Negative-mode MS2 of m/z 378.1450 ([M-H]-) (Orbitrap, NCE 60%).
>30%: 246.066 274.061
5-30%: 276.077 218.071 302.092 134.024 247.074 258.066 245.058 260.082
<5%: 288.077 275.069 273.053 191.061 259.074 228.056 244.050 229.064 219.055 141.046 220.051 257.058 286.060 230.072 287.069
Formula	C21H21N3O4
Fragments	276.077 C16H10N3O2-, 274.061 C16H8N3O2-, 246.066 C15H8N3O-
Rdbe	13
Smiles	C#Cc1cccc(Nc2ncnc3cc(OCCOC)c(OCCO)cc23)c1
